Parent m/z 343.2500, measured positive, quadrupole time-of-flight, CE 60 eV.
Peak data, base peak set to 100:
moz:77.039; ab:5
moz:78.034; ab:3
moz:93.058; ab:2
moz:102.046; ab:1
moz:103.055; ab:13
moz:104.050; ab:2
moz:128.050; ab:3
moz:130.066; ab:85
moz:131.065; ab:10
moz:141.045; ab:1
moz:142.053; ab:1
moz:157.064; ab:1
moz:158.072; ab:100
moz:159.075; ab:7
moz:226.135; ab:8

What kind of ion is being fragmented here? [M+H]+. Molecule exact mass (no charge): 342.2420. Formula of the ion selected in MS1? C20H31N4O+. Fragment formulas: 226.135 C14H16N3+, 158.072 C9H8N3+, 130.066 C9H8N+. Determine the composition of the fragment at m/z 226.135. C14H16N3+. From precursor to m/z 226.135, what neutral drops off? C6H15NO. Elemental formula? C20H30N4O. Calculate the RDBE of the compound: 8. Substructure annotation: alcohol; secondary amine; pyridine; pyrazole. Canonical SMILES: CC(C)C(C)(O)CNCc1cn(C2CCCC2)nc1-c1ccccn1.
